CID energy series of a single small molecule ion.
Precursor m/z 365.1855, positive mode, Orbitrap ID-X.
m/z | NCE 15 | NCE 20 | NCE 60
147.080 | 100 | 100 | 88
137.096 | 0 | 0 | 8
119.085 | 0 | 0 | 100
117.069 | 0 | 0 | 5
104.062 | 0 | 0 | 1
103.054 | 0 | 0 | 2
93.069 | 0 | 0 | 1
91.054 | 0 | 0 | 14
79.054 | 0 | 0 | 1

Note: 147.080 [C10H11O+] is the top peak at low CE, replaced by 119.085 [C9H11+] once the energy is high.
Which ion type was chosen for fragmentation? [M+H]+
Give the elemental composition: C22H24N2O3
Annotated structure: O=C(NC(Cc1c[nH]c2ccccc12)C(=O)OC)c1c(C)cc(C)cc1C
